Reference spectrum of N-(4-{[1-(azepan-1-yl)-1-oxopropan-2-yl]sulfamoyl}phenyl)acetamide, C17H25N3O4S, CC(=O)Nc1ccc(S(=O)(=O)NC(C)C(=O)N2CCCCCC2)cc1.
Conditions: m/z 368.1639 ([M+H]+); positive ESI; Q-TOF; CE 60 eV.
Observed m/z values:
major (above 30% of base peak) at m/z 134.061 [C8H8NO+]; 108.045 [C6H6NO+]; 92.050 [C6H6N+]; 93.034 [C6H5O+]; 100.113 [C6H14N+].
moderate (5-30%) at m/z 106.065 [C7H8N+]; 98.097 [C6H12N+]; 140.017 [C6H6NOS+].
minor (below 5%) at m/z 79.054 [C6H7+]; 156.012 [C6H6NO2S+]; 80.050 [C5H6N+]; 77.039 [C6H5+]; 83.086 [C6H11+]; 198.023 [C8H8NO3S+]; 65.039 [C5H5+].
